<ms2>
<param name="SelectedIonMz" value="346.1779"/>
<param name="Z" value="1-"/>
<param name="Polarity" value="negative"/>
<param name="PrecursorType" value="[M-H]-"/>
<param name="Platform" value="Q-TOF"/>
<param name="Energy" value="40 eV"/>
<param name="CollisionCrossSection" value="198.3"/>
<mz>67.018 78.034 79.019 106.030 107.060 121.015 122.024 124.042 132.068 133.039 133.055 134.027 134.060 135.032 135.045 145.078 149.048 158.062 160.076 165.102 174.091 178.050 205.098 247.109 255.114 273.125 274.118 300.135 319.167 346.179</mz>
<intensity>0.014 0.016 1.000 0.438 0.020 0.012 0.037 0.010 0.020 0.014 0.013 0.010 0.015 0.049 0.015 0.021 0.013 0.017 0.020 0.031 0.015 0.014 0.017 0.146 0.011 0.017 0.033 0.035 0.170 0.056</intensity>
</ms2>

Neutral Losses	CHN (hydrogen cyanide) to 319.167
Formula	C18H25N3O4
Groups	amide, tertiary amine, nitrile, morpholine, furan
Smiles	C1(OCC)CC(CNC(=O)c2cc(C#N)oc2C)(N2CCOCC2)C1
